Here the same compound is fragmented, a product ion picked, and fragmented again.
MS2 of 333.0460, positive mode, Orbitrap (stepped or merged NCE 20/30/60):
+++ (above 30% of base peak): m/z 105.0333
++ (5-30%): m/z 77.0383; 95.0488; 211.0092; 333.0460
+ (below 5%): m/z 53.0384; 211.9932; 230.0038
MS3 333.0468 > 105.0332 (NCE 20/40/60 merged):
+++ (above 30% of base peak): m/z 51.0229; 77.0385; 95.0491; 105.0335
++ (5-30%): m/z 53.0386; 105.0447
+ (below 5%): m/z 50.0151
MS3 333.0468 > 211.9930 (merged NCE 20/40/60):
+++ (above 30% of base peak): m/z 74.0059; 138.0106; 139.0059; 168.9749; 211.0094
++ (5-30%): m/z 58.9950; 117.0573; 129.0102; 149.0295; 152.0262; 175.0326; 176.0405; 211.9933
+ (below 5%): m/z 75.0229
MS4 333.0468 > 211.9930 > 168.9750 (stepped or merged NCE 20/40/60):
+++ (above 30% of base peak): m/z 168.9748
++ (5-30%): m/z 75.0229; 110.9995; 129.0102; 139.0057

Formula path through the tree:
C16H14ClN2O2S+ -(C9H9ClN2OS)-> C7H5O+
C16H14ClN2O2S+ -(C7H7NO)-> C9H7ClNOS+ -(C2H3O)-> C7H4ClNS+
ADDUCT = [M+H]+
FORMULA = C16H13ClN2O2S
SMILES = O=C(c1ccccc1)N1CC(O)N(c2ccc(Cl)cc2)C1=S
NAME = 1-benzoyl-3-(4-chlorophenyl)-4-hydroxy-2-imidazolidinethione
